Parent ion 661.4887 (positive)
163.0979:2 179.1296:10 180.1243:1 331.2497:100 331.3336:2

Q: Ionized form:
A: [2M+H]+
Q: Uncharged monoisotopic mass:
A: 330.2420
Q: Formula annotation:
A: C19H30N4O
Q: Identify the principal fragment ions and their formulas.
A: 331.2497 C19H31N4O+; 179.1296 C9H15N4+
Q: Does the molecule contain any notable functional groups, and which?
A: amide
Q: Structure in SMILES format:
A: C1(CC(=O)NCc2nnc(C3CC3)n2C2CC2)CCC(C)(C)CC1
Q: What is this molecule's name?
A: N-[(4,5-dicyclopropyl-4H-1,2,4-triazol-3-yl)methyl]-2-(4,4-dimethylcyclohexyl)acetamide
Q: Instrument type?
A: Bruker timsTOF Pro 2
Q: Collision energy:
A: 40 eV
Q: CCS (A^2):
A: 263.1
